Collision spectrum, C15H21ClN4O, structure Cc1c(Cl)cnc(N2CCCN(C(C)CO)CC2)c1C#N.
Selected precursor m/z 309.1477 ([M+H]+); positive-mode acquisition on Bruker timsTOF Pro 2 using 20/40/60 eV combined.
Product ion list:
88.0758 (3)
90.0346 (2)
114.0919 (4)
116.1079 (9)
117.0454 (6)
118.0533 (5)
126.0116 (5)
151.0064 (6)
153.0220 (7)
180.0331 (53)
194.0484 (20)
208.0641 (33)
309.1480 (100)
